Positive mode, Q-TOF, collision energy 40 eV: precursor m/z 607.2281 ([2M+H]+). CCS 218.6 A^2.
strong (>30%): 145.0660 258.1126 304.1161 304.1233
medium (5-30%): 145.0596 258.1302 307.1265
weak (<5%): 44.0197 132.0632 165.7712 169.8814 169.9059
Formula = C16H17NO5
Precursor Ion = C32H35N2O10+
Fragments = 304.1161 C16H18NO5+, 258.1126 C15H16NO3+, 145.0660 C10H9O+
Rdbe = 9
Groups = carboxylic acid, amide, benzene ring, morpholine, furan
Smiles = CC(C(=O)N1CCOC(C(=O)O)C1)c1cc2ccccc2o1
